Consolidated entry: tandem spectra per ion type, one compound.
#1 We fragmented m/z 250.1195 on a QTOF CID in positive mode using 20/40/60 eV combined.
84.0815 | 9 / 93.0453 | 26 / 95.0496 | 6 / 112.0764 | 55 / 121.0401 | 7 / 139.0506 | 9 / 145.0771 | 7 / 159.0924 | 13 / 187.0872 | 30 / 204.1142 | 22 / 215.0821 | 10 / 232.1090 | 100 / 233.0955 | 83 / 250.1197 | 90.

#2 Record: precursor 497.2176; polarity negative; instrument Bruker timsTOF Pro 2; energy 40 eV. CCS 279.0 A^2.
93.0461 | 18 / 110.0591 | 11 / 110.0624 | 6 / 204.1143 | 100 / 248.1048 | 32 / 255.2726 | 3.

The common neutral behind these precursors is 249.1122 from 250.1195 as [M+H]+, 249.1124 from 497.2176 as [2M-H]-.
FORMULA: C12H15N3O3
FRAGMENTS: from the [M+H]+ precursor, 233.0955 C12H13N2O3+; 232.1090 C12H14N3O2+; 187.0872 C11H11N2O+; 112.0764 C6H10NO+; 93.0453 C5H5N2+
NAME: 6-[(2-methyl-6-oxopiperidin-3-yl)amino]pyridine-2-carboxylic acid
SMILES: CC1NC(=O)CCC1Nc1cccc(C(=O)O)n1
